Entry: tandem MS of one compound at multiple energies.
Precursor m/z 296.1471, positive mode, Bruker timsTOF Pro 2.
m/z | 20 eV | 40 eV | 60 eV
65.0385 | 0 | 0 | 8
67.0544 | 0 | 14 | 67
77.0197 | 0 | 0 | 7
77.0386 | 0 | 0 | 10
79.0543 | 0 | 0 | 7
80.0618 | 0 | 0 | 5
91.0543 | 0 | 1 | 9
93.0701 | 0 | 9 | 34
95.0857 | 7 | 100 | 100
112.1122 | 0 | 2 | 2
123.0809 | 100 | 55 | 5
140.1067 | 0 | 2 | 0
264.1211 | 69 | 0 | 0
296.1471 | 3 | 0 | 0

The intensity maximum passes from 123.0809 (C8H11O+) at low energy to 95.0857 (C7H11+) at high energy.
- Precursor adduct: [M+H]+
- Write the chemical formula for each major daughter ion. 264.1211 C12H17F3NO2+, 123.0809 C8H11O+, 95.0857 C7H11+, 93.0701 C7H9+, 77.0386 C6H5+, 67.0544 C5H7+
- Composition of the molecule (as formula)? C13H20F3NO3
- What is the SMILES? COC(=O)C1CCCCCC1NC(=O)CCC(F)(F)F
